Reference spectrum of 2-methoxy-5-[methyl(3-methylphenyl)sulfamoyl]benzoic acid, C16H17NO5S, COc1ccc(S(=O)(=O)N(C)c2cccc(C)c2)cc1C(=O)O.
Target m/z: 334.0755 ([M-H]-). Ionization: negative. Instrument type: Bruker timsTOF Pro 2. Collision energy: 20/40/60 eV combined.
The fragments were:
over 30% at m/z 139.994, 141.002, 196.113.
5 to 30% at m/z 76.033, 120.082, 171.012, 184.042, 260.075, 290.086.
up to 5% at m/z 121.029, 226.122.
